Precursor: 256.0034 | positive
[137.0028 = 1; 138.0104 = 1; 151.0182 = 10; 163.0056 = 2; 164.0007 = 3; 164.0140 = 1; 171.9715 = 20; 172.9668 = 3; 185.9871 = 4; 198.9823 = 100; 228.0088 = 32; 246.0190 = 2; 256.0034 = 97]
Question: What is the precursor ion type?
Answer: [M+H]+
Question: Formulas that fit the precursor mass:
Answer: C10H7Cl2N3O (-1.9 ppm), C6H10NO6PS (-2.0 ppm), C7H10ClNO5S (-2.7 ppm), C8H5N3O5S (+4.4 ppm); 13 CHNOPSFCl formulas within 5 ppm
Question: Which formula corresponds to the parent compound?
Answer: C10H7Cl2N3O
Question: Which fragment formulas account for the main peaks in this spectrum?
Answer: 228.0088 C9H8Cl2N3+; 198.9823 C8H5Cl2N2+; 171.9715 C7H4Cl2N+
Question: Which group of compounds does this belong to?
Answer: Benzodiazines
Question: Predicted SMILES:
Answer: c12c(ccc(Cl)c1Cl)NC1=NC(=O)CN1C2
Question: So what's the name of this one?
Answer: anagrelide
Question: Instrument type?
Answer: Orbitrap ID-X
Question: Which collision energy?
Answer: merged NCE 20/45/60
